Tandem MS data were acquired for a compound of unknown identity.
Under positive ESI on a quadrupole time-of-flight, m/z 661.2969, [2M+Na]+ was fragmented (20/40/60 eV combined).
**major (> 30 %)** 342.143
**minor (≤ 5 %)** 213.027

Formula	C16H21N3O4
Groups	urea, morpholine, furan
Smiles	CCCC1CN(C(=O)Nc2cc(-c3ccoc3C)on2)CCO1
Name	N-[5-(2-methylfuran-3-yl)-1,2-oxazol-3-yl]-2-propylmorpholine-4-carboxamide
